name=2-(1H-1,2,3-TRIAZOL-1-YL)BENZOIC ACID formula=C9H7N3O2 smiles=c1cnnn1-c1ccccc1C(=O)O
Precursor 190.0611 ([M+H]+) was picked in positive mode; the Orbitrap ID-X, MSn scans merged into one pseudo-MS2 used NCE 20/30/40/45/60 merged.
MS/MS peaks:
Abundant [>30%]: 63.023 89.038 116.049 190.061. Less abundant [5-30%]: 65.038 66.046 90.034 91.054 104.025 120.044 134.060 144.044.
